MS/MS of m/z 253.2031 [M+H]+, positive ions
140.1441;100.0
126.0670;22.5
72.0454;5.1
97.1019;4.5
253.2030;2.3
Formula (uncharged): C13H24N4O. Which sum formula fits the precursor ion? C13H25N4O+. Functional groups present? tertiary amine. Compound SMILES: C1CCCCC1CN(C)Cc1nnc(N(C)C)o1. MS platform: Bruker timsTOF Pro 2. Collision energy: stepped 20/40/60 eV. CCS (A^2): 165.7.
